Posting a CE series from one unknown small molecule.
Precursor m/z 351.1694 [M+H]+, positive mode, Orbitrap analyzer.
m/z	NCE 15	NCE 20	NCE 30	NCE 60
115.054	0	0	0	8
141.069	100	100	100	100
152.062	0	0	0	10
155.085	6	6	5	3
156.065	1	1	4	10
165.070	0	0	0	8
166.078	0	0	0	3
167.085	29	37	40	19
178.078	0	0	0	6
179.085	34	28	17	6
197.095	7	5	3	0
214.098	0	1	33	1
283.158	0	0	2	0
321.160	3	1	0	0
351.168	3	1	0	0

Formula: C21H22N2O3
Smiles: CC(C)c1cc(C(=O)N2CC(OCc3cccc4ccccc34)C2)no1
